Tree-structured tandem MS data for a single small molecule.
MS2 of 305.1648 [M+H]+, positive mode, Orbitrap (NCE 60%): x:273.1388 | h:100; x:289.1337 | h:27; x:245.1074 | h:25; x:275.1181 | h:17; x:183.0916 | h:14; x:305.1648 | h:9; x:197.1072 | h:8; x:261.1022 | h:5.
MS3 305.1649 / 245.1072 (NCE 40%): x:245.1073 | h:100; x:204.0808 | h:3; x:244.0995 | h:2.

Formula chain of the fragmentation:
C20H21N2O+, minus C3H8O gives C17H13N2+
What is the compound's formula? C20H20N2O. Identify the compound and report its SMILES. COc1ccccc1Nc1c2c(nc3ccccc13)CCCC2.
